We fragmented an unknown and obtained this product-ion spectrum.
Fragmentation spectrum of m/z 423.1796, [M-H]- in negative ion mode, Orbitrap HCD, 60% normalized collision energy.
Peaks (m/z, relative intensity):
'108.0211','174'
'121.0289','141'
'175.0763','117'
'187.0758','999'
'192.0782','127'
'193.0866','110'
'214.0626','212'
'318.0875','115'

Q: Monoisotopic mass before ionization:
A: 424.1886
Q: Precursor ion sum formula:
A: C25H27O6-
Q: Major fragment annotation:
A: 214.0626 C13H10O3-, 187.0758 C12H11O2-, 108.0211 C6H4O2-
Q: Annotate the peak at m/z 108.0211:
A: C6H4O2-
Q: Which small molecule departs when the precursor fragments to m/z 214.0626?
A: C12H17O3
Q: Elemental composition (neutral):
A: C25H28O6
Q: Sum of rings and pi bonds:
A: 12
Q: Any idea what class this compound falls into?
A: Phenylpropanoids and polyketides > Stilbenes
Q: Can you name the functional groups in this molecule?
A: ketone, phenol, alcohol, methoxy, benzene ring
Q: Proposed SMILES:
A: COc1c(CC(=O)c2cc3c(cc2O)OC(C)(C)C(O)C3)ccc2c1C=CC(C)(C)O2
Q: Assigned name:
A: Dihydromunduletone
